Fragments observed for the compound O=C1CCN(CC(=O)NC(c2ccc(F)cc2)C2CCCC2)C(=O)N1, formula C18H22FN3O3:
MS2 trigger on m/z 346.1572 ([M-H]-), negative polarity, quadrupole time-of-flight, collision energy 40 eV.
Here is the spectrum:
# ProductMz,Relative,Ion
275.1209,100,C15H16FN2O2-
249.1414,52,C14H18FN2O-
94.0664,19,C6H8N-
218.0990,15,C13H13FNO-
261.1406,13,C15H18FN2O-
180.0700,8,C9H9FN2O-
95.0302,7,C6H4F-
149.0285,4,C8H4FNO-
70.0308,4,C3H4NO-
